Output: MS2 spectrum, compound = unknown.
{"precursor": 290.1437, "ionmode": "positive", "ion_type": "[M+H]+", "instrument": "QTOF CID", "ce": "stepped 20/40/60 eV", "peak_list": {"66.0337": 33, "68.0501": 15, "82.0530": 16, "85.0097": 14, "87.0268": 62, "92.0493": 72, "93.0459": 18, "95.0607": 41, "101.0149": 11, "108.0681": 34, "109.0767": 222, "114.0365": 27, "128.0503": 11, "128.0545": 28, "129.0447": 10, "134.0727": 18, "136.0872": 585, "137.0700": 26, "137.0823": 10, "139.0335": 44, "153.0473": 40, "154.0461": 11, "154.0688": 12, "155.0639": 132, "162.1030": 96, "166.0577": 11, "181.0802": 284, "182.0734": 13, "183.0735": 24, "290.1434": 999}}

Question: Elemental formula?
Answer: C14H19N5S
Question: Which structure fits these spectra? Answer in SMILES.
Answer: Cc1cc(N2CCN(c3nc(C)c(C)s3)CC2)ncn1
